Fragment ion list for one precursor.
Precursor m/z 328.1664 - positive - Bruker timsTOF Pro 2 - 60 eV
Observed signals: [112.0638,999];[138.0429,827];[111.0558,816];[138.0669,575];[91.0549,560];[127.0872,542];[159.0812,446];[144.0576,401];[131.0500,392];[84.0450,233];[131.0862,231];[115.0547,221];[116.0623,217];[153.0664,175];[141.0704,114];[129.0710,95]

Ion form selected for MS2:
[M+H]+
Q: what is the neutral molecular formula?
C18H21N3O3
SMILES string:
COc1c(C(=O)NC(C)c2oc3ccccc3c2C)c(C)nn1C
